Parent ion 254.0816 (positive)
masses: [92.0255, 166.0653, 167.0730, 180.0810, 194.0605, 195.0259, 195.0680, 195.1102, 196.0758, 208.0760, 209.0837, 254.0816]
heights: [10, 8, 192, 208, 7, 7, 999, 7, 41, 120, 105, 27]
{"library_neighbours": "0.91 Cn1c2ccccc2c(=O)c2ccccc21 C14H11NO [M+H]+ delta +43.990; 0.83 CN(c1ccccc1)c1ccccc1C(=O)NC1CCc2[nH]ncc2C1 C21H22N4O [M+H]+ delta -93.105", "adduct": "[M+H]+", "formula": "C15H11NO3", "neutral_losses": "CH2O2 (formic acid (or H2O + CO)) to 208.0760", "class": "Quinolines and derivatives / Benzoquinolines", "smiles": "O=C(O)Cn1c2ccccc2c(=O)c2ccccc21", "name": "Cridanimod", "instrument": "Orbitrap ID-X", "collision_energy": "60% (normalized)"}
